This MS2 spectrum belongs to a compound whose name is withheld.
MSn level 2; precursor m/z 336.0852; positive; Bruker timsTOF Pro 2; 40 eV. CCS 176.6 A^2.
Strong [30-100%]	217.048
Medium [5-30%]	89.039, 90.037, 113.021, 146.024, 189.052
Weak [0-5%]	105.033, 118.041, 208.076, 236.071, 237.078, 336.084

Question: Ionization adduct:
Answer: [M+H-NH3]+
Question: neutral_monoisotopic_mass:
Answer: 352.1035
Question: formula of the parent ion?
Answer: C17H13F3NO3+
Question: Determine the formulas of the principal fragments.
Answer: 217.048 C10H8F3O2+; 189.052 C9H8F3O+; 146.024 C8H4NO2+; 113.021 C3H4F3O+; 89.039 C7H5+
Question: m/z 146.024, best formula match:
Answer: C8H4NO2+
Question: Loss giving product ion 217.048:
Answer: C7H5NO
Question: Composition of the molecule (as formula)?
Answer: C17H15F3N2O3
Question: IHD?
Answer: 10
Question: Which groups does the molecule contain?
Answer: amide, benzene ring, trifluoromethyl
Question: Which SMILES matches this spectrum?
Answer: NC(=O)c1ccccc1NC(=O)c1ccc(COCC(F)(F)F)cc1
